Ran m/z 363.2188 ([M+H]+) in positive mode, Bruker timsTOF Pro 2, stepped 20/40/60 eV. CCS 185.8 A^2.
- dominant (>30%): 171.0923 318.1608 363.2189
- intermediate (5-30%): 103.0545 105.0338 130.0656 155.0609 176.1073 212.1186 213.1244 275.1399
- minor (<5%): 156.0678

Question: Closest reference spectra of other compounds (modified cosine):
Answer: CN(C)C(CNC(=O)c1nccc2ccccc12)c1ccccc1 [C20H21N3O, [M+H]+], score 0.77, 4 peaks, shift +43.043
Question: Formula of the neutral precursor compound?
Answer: C22H26N4O
Question: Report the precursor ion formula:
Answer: C22H27N4O+
Question: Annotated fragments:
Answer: 318.1608 C20H20N3O+, 171.0923 C11H11N2+, 155.0609 C10H7N2+, 105.0338 C7H5O+, 103.0545 C8H7+
Question: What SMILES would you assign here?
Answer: CC(NCc1cccc(-c2cnn(C)c2)c1)c1ccc(C(=O)N(C)C)cc1
